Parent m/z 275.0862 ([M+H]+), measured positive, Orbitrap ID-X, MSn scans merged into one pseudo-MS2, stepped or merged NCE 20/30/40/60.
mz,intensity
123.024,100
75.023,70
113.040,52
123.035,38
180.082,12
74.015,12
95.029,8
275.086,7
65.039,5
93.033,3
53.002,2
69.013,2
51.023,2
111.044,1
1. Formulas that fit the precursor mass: C11H15FN2O3S (+0.7 ppm), C11H12F6O (-1.1 ppm), C9H17F3N2S2 (+1.5 ppm), C7H14N8S2 (+2.3 ppm); 22 CHNOPSFCl formulas within 5 ppm
2. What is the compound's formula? C11H15FN2O3S
3. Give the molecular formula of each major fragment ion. 180.082 C10H11FNO+; 123.024 C7H4FO+; 95.029 C6H4F+; 75.023 C6H3+; 74.015 C6H2+
4. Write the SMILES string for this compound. S(C)(=O)(=O)NCCN(C)C(=O)c1ccc(F)cc1
